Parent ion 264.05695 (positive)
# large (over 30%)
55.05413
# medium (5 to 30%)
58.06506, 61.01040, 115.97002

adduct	[M+NH4]+
neutral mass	246.0232
formula	C6H14O6S2
class	Organic acids and derivatives > Organic sulfonic acids and derivatives > Organosulfonic acids and derivatives
smiles	CS(=O)(=O)OCCCCOS(C)(=O)=O
name	busulfan
instrument	Orbitrap ID-X
collision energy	NCE 60
